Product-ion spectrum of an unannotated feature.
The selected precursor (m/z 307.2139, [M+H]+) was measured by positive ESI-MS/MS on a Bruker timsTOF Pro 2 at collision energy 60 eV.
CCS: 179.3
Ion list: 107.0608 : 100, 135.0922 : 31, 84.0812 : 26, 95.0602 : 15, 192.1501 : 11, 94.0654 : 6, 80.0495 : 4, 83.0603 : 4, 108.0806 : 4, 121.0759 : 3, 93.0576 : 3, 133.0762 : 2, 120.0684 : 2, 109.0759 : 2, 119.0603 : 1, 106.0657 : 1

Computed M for [M+H]+: 307.2139 - 1.0073 = 306.2066
Candidates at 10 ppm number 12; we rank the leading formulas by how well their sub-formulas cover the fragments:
C16H26N4O2 +3.4 ppm, 100%
C21H26N2 -9.7 ppm, 95%
C9H23FN10O +8.5 ppm, 36%
C9H26N10S +1.2 ppm, 30%
C11H24F2N8 -8.4 ppm, 30%
m/z 192.1501 cannot arise from C21H26N2, but from C16H26N4O2 it is readily C11H18N3+.
Of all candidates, C16H26N4O2 explains the product ions best (+3.4 ppm, RDBE 6).
Interpreting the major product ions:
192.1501 C11H18N3+, loss of C5H9NO2
135.0922 C8H11N2+, loss of C8H16N2O2
107.0608 C6H7N2+, loss of C10H20N2O2
95.0602 C5H7N2+, loss of C11H20N2O2
94.0654 C6H8N+, loss of C10H19N3O2
84.0812 C5H10N+, loss of C11H17N3O2; tetrahydropyridinium (piperidine type)
80.0495 C5H6N+, loss of C11H21N3O2
ID: CC(C(=O)N1CCOCC1)N1CCC(c2cnn(C)c2)CC1  FORMULA: C16H26N4O2
